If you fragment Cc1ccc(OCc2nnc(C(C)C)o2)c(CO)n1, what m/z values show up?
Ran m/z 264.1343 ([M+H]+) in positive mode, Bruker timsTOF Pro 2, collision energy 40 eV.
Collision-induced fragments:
1) 93.0575 / 0.88 = C6H7N+
2) 96.0447 / 0.44 = C5H6NO+
3) 106.0649 / 0.61 = C7H8N+
4) 122.0603 / 0.74 = C7H8NO+
5) 135.0553 / 0.47
6) 138.0549 / 1.00 = C7H8NO2+
7) 139.0626 / 0.84 = C7H9NO2+
8) 228.1142 / 0.46 = C13H14N3O+
CCS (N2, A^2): 164.4
